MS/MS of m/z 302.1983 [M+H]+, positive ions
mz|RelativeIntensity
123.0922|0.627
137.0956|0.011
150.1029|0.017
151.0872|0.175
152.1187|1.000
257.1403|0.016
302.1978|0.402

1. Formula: C16H23N5O
2. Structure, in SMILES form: Cc1c(CC(=O)N(C)c2cccnc2N(C)C)c(C)nn1C
3. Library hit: N-[2-(dimethylamino)pyridin-3-yl]-N-methyl-2-(1,3,5-trimethyl-1H-pyrazol-4-yl)acetamide
4. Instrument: Bruker timsTOF Pro 2
5. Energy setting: 20 eV
6. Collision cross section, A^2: 172.0
